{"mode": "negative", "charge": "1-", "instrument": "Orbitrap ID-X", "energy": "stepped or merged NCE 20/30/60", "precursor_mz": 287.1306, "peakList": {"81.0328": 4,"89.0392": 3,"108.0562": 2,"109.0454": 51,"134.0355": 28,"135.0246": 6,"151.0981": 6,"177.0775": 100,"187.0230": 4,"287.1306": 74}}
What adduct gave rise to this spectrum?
[M-H]-
Calculated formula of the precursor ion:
C15H16FN4O-
Main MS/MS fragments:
177.0775 C8H9N4O-, 151.0981 C7H11N4-, 134.0355 C6H4N3O-, 109.0454 C7H6F-, 89.0392 C7H5-, 81.0328 C3H3N3-
What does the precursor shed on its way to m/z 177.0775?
C7H7F
Proposed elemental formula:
C15H17FN4O
Ring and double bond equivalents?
9
Structural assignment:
O=C(Cc1cccc(F)c1)Nc1cn[nH]c1C1CCNC1
